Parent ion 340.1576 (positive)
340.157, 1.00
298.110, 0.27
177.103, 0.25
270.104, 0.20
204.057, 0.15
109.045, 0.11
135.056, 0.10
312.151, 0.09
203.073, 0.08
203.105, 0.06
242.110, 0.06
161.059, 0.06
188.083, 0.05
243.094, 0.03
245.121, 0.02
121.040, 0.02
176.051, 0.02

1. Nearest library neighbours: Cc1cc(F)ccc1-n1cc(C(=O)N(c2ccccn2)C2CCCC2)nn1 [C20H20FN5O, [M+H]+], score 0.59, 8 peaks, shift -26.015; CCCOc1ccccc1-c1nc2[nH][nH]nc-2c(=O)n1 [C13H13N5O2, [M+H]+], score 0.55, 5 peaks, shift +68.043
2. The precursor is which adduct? [M+H]+
3. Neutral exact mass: 339.1495
4. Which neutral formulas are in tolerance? C18H18FN5O (+2.3 ppm), C11H26N5O3PS (+2.7 ppm), C17H23ClFN3O (-3.1 ppm), C14H24ClF2N3O2 (-6.5 ppm); 41 CHNOPSFCl formulas within 10 ppm
5. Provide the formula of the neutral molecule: C18H18FN5O
6. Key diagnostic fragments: 109.045 = fluorobenzyl
7. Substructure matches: amide, benzene ring, pyridine, aryl fluoride
8. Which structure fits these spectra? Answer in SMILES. CC(C)N(C(=O)c1cn(Cc2cccc(F)c2)nn1)c1cccnc1
9. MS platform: Bruker timsTOF Pro 2
10. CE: 20 eV
11. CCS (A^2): 184.8
